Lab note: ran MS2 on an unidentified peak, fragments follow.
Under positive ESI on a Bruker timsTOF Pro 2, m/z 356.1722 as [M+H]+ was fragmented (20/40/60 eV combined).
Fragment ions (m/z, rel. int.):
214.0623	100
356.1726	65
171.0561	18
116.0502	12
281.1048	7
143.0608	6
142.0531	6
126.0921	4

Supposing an [M+H]+ ion, M works out to 356.1722 - 1.0073 = 355.1649 Da.
Considering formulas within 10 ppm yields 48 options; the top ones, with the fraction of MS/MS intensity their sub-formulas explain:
C18H21N5O3 +1.4 ppm, 100%
C13H22ClN9O +3.8 ppm, 88%
C16H20F3N5O +8.2 ppm, 100%
Rather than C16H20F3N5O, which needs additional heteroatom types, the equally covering C18H21N5O3 is selected (+1.4 ppm, RDBE 11).
Diagnostic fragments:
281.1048 C15H13N4O2+, loss of C3H9NO
214.0623 C11H8N3O2+, loss of C7H14N2O
171.0561 C10H7N2O+, loss of C8H15N3O2
143.0608 C9H7N2+, loss of C9H15N3O3
142.0531 C9H6N2+, loss of C9H16N3O3
These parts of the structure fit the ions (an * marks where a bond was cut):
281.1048 *C1CN(C(=O)c2cc(C(N)=O)n(-c3ccccc3)n2)CC1*
214.0623 *C(=O)c1cc(C(N)=O)n(-c2ccccc2)n1
143.0608 *c1cc(*)n(-c2ccccc2)n1
142.0531 *c1cc(*)n(-c2ccccc2)n1
ID: CN1CCOC2CN(C(=O)c3cc(C(N)=O)n(-c4ccccc4)n3)CC21  FORMULA: C18H21N5O3
